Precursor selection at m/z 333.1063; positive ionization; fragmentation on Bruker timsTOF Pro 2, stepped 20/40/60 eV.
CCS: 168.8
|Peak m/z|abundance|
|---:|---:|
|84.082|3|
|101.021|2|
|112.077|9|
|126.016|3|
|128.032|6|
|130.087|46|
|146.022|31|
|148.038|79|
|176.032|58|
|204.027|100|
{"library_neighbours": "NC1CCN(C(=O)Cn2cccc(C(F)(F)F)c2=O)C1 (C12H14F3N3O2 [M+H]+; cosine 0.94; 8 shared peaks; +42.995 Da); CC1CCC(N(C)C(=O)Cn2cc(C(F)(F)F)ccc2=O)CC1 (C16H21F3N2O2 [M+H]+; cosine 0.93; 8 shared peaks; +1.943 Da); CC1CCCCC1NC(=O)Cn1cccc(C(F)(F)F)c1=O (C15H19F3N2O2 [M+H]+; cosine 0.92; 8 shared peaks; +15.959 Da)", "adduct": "[M+H]+", "formula": "C14H15F3N2O4", "precursor_ion": "C14H16F3N2O4+", "diagnostic_ions": "84.082 = tetrahydropyridinium (piperidine type)", "smiles": "O=C(O)C1CCN(C(=O)Cn2cccc(C(F)(F)F)c2=O)CC1"}
